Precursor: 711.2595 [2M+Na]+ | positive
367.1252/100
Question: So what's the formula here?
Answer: C16H19F3N2O3
Question: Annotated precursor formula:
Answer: C32H38F6N4NaO6+
Question: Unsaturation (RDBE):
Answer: 7
Question: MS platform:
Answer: Bruker timsTOF Pro 2
Question: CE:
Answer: 60 eV
Question: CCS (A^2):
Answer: 247.7
